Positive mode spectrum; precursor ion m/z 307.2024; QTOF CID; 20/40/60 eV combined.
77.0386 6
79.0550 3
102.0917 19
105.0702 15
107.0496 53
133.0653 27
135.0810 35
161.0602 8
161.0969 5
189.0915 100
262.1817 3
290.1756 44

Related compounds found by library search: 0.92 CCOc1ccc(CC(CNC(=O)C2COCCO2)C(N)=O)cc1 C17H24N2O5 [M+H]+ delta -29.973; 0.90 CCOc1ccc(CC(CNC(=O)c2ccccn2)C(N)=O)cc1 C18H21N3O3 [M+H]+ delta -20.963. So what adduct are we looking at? [M+H]+. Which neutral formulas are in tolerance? C17H26N2O3 (+2.6 ppm), C15H31O4P (-2.8 ppm), C11H27N6O2P (+5.9 ppm), C10H23FN8O2 (+7.6 ppm), C17H29ClF2 (+8.3 ppm); 14 CHNOPSFCl formulas within 10 ppm. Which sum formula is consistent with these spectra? C17H26N2O3. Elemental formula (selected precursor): C17H27N2O3+. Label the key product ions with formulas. 290.1756 C17H24NO3+; 189.0915 C12H13O2+; 107.0496 C7H7O+. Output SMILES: CCOc1ccc(CC(CNC(=O)C(C)(C)C)C(N)=O)cc1.
